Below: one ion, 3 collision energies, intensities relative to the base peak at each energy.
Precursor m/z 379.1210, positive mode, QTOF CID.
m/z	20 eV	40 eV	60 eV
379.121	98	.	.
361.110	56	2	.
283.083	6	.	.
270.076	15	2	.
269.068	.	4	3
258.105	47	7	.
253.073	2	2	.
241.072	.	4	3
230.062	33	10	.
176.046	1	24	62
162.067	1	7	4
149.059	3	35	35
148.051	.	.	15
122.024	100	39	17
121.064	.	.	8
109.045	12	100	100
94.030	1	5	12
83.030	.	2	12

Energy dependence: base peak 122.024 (C6H4NO2+) at low CE -> 109.045 (C7H6F+) at high CE.
By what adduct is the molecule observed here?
[M+H]+
Fragment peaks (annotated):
361.110 C20H14FN4O2+; 270.076 C13H10N4O3+; 230.062 C13H9FNO2+; 176.046 C8H6N3O2+; 148.051 C7H6N3O+; 122.024 C6H4NO2+; 109.045 C7H6F+
Give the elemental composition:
C20H15FN4O3
Proposed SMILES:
O=C(Nc1ccc2[nH]c(=O)[nH]c2c1)c1cccnc1OCc1ccccc1F
